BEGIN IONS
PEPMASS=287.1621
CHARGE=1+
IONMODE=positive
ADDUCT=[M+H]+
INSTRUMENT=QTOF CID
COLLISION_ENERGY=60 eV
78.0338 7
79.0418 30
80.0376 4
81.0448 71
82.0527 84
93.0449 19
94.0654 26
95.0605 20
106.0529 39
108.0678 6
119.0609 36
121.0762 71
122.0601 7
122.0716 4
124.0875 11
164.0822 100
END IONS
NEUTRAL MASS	286.1542
CANDIDATE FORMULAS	C14H18N6O (+2.1 ppm), C16H24F2S (-6.5 ppm), C16H27ClS (+9.2 ppm), C11H22N6OS (-9.6 ppm); 20 CHNOPSFCl formulas within 10 ppm
FORMULA	C14H18N6O
FRAGMENTS	164.0822 C8H10N3O+; 121.0762 C7H9N2+; 119.0609 C7H7N2+; 106.0529 C6H6N2+; 94.0654 C6H8N+; 82.0527 C4H6N2+; 81.0448 C4H5N2+; 79.0418 C5H5N+
SMILES	CN(C)c1ccc(C(=O)NC2CCc3nccn3C2)nn1
